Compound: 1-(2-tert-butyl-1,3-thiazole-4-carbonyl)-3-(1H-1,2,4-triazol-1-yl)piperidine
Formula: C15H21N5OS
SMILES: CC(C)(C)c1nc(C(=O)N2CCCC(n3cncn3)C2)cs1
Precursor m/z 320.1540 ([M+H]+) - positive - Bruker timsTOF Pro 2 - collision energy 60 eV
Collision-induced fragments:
83.991	14
111.986	25
140.054	3
168.049	100
170.045	7
Ion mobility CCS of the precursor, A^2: 175.0
